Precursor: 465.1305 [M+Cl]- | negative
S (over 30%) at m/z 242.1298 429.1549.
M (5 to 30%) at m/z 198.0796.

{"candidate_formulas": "C19H25ClF6N2 (+0.1 ppm), C22H21F3N4O2 (-1.3 ppm), C17H24F2N6O3S (+2.9 ppm), C19H37Cl2O2PS (-4.2 ppm), C14H28ClF5N4OS (+4.3 ppm); 99 CHNOPSFCl formulas within 5 ppm", "formula": "C22H21F3N4O2", "fragments": "429.1549 C22H20F3N4O2-; 242.1298 C14H16N3O-", "neutral_losses": "ClH (hydrogen chloride) to 429.1549", "groups": "lactam; urea; benzene ring; piperidine; trifluoromethyl", "smiles": "Cc1cccc(C2=NC3(CCN(C(=O)Nc4ccccc4C(F)(F)F)CC3)NC2=O)c1", "instrument": "Orbitrap ID-X", "collision_energy": "stepped or merged NCE 15/20/60"}
